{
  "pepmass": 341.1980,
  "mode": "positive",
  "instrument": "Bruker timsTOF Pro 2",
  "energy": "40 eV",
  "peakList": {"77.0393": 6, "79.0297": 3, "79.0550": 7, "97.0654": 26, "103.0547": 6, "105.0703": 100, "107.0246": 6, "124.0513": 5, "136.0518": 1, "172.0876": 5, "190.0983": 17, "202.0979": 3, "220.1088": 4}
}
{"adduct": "[M+H]+", "formula": "C19H24N4O2", "smiles": "CC(NC1(CNC(=O)c2cnccn2)CCOCC1)c1ccccc1"}
